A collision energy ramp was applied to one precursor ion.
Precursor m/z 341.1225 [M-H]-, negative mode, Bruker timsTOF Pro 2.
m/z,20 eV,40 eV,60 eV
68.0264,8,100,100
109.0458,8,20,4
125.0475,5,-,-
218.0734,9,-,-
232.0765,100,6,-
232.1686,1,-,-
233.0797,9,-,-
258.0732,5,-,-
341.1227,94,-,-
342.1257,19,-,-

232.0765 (C16H10NO-) dominates at low energy and 68.0264 (C2H2N3-) at high energy.
Q: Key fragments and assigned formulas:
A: 232.0765 C16H10NO-; 109.0458 C7H6F-; 68.0264 C2H2N3-
Q: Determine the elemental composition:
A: C18H16F2N4O
Q: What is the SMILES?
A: O=C(Cn1cncn1)NC(Cc1cccc(F)c1)c1cccc(F)c1
